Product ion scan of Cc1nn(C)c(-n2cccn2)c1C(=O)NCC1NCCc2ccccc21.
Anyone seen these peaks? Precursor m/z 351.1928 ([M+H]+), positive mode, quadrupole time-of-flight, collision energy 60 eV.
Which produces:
93.045 [7%] / 105.045 [4%] / 108.057 [6%] / 117.045 [4%] / 117.070 [4%] / 118.053 [6%] / 120.056 [4%] / 128.063 [5%] / 129.070 [7%] / 131.072 [4%]
132.056 [7%] / 133.040 [3%] / 134.072 [11%] / 145.040 [4%] / 148.051 [5%] / 161.083 [6%] / 162.067 [28%] / 174.054 [5%] / 189.078 [100%]
